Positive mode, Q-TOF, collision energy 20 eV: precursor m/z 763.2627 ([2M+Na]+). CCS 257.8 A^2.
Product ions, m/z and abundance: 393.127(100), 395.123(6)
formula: C17H23FN2O4S
precursor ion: C34H46F2N4NaO8S2+
